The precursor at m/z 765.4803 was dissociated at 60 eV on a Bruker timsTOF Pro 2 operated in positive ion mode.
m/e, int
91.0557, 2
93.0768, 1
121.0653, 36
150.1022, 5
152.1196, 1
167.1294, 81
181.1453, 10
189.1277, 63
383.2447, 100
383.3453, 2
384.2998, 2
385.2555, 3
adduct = [2M+H]+
formula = C22H30N4O2
precursor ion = C44H61N8O4+
fragments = 383.2447 C22H31N4O2+; 189.1277 C13H17O+; 167.1294 C8H15N4+; 150.1022 C8H12N3+; 121.0653 C8H9O+
groups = amide, methoxy, benzene ring
smiles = COc1ccccc1C1(C(=O)NCc2nnc3n2CCCCC3)CCCCC1
